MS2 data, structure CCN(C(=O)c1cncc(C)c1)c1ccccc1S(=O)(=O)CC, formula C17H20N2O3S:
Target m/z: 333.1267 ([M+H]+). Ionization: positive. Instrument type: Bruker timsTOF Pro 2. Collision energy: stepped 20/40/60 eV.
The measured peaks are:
333.1275|100 = C17H21N2O3S+
120.0454|99 = C7H6NO+
92.0504|63 = C6H6N+
211.0986|22
239.1190|6 = C15H15N2O+
183.0922|5 = C12H11N2+
182.0846|4
212.0857|3
